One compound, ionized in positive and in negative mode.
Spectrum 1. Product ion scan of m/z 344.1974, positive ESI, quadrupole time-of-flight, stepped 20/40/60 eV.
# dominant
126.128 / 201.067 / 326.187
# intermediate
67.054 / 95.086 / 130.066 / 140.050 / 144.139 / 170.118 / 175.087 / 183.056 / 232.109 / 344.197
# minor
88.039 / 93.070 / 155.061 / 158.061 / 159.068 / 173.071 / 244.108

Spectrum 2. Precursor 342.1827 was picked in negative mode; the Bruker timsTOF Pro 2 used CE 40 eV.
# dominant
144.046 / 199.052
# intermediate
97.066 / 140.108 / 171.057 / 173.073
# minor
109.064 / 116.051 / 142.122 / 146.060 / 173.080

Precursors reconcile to 343.1901 from 344.1974 as [M+H]+, 343.1900 from 342.1827 as [M-H]-.
Formula: C19H25N3O3
Fragments: from the [M+H]+ precursor, 326.187 C19H24N3O2+, 201.067 C11H9N2O2+, 130.066 C9H8N+, 126.128 C8H16N+, 95.086 C7H11+
Name: 3-[(2-hydroxycyclohexyl)methyl]-3-methyl-1-[(2-oxo-1,2-dihydroquinolin-4-yl)methyl]urea
Smiles: CN(CC1CCCCC1O)C(=O)NCc1cc(=O)[nH]c2ccccc12
